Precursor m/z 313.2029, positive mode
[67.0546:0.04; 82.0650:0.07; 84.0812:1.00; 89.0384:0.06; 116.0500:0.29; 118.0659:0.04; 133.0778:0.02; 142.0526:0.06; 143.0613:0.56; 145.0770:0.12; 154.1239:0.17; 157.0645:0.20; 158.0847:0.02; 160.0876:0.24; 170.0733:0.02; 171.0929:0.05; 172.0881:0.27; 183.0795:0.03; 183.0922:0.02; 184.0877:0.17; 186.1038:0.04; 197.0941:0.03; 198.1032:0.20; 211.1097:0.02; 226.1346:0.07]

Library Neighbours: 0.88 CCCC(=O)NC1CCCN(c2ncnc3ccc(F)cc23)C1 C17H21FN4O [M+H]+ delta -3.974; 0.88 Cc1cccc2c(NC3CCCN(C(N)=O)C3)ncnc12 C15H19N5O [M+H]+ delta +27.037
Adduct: [M+H]+
Formula: C18H24N4O
Fragments: 198.1032 C12H12N3+; 184.0877 C11H10N3+; 172.0881 C10H10N3+; 160.0876 C9H10N3+; 154.1239 C9H16NO+; 145.0770 C9H9N2+; 143.0613 C9H7N2+; 84.0812 C5H10N+
Rdbe: 9
Groups: amide; benzene ring; piperidine; pyrimidine
Smiles: Cc1cccc2c(N3CCCC(NC(=O)C(C)C)C3)ncnc12
Instrument: Bruker timsTOF Pro 2
Collision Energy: 60 eV
Ccs: 176.0
